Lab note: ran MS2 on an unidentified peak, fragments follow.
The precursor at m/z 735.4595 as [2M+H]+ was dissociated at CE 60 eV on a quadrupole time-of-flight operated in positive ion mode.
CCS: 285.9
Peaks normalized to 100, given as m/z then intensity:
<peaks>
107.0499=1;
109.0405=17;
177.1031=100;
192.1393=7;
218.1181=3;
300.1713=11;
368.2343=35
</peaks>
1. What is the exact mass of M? 367.2260
2. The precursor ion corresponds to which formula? C44H59N6O4+
3. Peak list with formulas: 368.2343 C22H30N3O2+, 177.1031 C10H13N2O+, 109.0405 C5H5N2O+
4. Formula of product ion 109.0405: C5H5N2O+
5. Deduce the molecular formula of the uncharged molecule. C22H29N3O2
6. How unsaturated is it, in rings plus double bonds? 10
7. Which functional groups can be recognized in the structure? amide, benzene ring, piperidine, pyrazole
8. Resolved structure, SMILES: Cc1c(C(=O)N2CCC(COc3ccccc3)CC2)cnn1C1CCCC1
